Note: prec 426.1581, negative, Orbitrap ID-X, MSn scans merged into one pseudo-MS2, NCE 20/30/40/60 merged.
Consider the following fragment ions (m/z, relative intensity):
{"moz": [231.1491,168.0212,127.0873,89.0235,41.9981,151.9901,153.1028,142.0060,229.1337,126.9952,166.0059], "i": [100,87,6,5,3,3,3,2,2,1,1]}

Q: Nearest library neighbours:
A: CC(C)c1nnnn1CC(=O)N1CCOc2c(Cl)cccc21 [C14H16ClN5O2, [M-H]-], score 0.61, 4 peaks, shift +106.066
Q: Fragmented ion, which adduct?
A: [M-H]-
Q: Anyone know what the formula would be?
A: C23H26ClN3O3
Q: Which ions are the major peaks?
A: 231.1491 C14H19N2O-; 127.0873 C6H11N2O-
Q: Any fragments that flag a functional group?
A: 41.9981 = cyanate
Q: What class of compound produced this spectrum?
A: Organoheterocyclic compounds / Benzoxazines
Q: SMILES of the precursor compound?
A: C(=O)(NC(C)c1ccccc1)C1CCN(C(=O)N2CCOc3ccc(Cl)cc32)CC1
Q: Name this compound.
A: 1-(6-CHLORO-3,4-DIHYDRO-2H-1,4-BENZOXAZINE-4-CARBONYL)-N-(1-PHENYLETHYL)PIPERIDINE-4-CARBOXAMIDE
